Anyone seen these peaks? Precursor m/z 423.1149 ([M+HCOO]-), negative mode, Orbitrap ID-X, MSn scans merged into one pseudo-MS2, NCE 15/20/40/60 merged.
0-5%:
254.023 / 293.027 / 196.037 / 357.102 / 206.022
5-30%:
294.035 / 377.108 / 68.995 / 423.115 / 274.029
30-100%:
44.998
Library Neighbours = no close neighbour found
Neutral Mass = 378.1167
Candidate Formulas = C17H16F6N2O (0.0 ppm), C13H22ClF3N2O5 (-0.6 ppm), C15H22O11 (+1.3 ppm), C17H22N4O2S2 (-4.6 ppm); 69 CHNOPSFCl formulas within 5 ppm
Formula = C17H16F6N2O
Class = Organoheterocyclic compounds > Quinolines and derivatives > 4-quinolinemethanols
Smiles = OC(c1cc(C(F)(F)F)nc2c(C(F)(F)F)cccc12)C1CCCCN1
Name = mefloquine
